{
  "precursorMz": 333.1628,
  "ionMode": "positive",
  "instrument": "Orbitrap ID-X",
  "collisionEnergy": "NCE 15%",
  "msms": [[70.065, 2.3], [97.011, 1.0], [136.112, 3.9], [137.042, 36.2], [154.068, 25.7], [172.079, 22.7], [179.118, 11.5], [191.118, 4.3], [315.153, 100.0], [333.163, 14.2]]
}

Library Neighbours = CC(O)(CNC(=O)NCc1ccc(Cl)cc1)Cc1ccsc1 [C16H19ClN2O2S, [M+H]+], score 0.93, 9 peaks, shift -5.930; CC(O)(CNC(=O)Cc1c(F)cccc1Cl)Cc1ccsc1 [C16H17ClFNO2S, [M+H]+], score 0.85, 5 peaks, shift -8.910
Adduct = [M+H]+
Neutral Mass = 332.1558
Formula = C18H24N2O2S
Fragments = 315.153 C18H23N2OS+; 154.068 C8H12NS+; 137.042 C8H9S+
Neutral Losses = H2O (water) to 315.153
Smiles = CC(O)(CNC(=O)NCCCc1ccccc1)Cc1ccsc1
